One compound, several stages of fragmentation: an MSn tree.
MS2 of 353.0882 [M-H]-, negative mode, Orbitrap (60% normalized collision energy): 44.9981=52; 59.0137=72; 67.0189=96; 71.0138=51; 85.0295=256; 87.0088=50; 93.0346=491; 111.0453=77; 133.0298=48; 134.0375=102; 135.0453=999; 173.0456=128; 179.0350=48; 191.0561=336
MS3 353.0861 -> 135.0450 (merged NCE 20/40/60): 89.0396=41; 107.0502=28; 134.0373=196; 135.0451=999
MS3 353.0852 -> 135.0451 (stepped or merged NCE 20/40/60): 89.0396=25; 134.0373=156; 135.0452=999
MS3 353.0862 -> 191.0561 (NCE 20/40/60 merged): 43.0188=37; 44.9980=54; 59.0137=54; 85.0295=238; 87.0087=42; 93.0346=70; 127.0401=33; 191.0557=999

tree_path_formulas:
C16H17O9- -(C8H10O7)-> C8H7O2-
C16H17O9- -(C8H10O7)-> C8H7O2-
C16H17O9- -(C9H6O3)-> C7H11O6-
- What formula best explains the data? C16H18O9
- Candidate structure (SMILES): O=C(C=Cc1ccc(O)c(O)c1)OC1C(O)CC(O)(C(=O)O)CC1O
- Which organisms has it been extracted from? Prunus domestica, Morus alba, Cynara cardunculus, Coffea canephora, among others
